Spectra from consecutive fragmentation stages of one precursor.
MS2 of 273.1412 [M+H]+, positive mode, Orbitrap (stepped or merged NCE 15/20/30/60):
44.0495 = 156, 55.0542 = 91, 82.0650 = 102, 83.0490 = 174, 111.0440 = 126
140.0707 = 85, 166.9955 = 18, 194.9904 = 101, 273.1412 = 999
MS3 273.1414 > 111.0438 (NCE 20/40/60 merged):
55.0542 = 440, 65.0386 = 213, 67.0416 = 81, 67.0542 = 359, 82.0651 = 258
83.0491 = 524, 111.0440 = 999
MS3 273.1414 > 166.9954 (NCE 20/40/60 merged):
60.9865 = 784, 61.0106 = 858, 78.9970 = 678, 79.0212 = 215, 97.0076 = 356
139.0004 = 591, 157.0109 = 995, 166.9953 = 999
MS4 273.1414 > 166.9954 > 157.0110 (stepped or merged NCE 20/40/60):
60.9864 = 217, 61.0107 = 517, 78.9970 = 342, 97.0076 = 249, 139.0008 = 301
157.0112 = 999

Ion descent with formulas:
C13H19F2N2O2+ -(C7H12F2N2)-> C6H7O2+
What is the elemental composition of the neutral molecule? C13H18F2N2O2. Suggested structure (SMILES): O=C(NC1CC2(C1)CC2(F)F)C12CNCC1COC2.
